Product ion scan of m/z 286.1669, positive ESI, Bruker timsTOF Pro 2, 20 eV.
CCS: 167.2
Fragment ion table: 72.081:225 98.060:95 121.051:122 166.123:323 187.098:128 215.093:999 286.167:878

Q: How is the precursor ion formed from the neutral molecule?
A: [M+H]+
Q: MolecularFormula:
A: C15H19N5O
Q: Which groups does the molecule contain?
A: amide, aniline nitrogen, nitrile, pyrrolidine, pyrimidine
Q: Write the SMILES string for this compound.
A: N#Cc1ccnc(NC2CCC(C(=O)N3CCCC3)C2)n1
Q: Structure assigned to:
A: 2-{[(1S,3R)-3-(pyrrolidine-1-carbonyl)cyclopentyl]amino}pyrimidine-4-carbonitrile
